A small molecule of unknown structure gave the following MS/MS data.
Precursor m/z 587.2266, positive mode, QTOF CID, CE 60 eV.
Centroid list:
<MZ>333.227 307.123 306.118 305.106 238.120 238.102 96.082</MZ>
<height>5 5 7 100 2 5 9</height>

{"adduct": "[2M+Na]+", "neutral_mass": "282.1180", "formula": "C14H16F2N2O2", "groups": "amide, benzene ring, aryl fluoride", "smiles": "NC(=O)C1(NC(=O)c2cc(F)ccc2F)CCCCC1"}
